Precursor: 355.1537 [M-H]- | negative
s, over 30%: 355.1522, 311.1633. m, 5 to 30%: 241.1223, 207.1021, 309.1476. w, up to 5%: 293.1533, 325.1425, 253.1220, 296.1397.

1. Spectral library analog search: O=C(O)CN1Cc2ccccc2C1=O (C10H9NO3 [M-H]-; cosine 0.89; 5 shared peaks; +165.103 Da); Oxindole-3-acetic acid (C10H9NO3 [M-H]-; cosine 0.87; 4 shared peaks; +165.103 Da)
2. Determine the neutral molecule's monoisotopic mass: 356.1624
3. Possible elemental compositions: C14H29FN2O3S2 (+1.7 ppm), C25H24S (+3.1 ppm), C21H24O5 (-3.9 ppm); 33 CHNOPSFCl formulas within 5 ppm
4. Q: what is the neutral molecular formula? C21H24O5
5. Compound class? Phenylpropanoids and polyketides > Stilbenes
6. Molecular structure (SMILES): COc1cc(CCc2ccccc2)c(C(=O)O)c2c1CC(C(C)(C)O)O2
7. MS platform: Orbitrap ID-X
8. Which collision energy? NCE 20
